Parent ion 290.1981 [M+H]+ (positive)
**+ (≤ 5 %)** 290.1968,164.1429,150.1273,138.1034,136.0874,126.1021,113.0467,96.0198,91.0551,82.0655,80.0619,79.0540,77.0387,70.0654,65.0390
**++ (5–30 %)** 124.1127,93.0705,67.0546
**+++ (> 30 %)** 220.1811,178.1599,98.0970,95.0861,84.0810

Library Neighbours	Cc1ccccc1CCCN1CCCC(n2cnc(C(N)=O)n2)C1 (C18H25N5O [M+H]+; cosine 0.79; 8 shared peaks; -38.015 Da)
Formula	C15H23N5O
Diagnostic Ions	84.0810 = tetrahydropyridinium (piperidine type)
Smiles	NC(=O)c1ncn(C2CCCN(CC3CC=CCC3)C2)n1
Name	1-{1-[(cyclohex-3-en-1-yl)methyl]piperidin-3-yl}-1H-1,2,4-triazole-3-carboxamide
Instrument	Bruker timsTOF Pro 2
Collision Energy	40 eV
Ccs	168.6
